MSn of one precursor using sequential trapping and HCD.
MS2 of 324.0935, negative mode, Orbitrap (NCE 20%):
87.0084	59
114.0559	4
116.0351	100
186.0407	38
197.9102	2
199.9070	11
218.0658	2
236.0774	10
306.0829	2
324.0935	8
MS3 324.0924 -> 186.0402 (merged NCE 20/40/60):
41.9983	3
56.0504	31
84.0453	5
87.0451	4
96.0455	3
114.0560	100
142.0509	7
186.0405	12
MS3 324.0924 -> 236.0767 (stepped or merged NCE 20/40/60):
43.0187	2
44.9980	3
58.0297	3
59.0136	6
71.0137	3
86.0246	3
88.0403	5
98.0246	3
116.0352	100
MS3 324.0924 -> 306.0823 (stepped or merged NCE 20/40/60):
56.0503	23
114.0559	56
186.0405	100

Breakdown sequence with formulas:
C11H18NO10- -(C4H10O5)-> C7H8NO5-
C11H18NO10- -(C3H4O3)-> C8H14NO7-
C11H18NO10- -(H2O)-> C11H16NO9-
adduct	[M-H]-
formula	C11H19NO10
class	Organooxygen compounds / Carbohydrates and carbohydrate conjugates
np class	Carbohydrates; Aminosugars and aminoglycosides
smiles	O=C(CO)NC1C(O)CC(O)(C(=O)O)OC1C(O)C(O)CO
name	3,5-Dideoxy-5-((Hydroxyacetyl)amino)-D-glycero-D-galacto-2-nonulosonic Acid
reported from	Homo sapiens
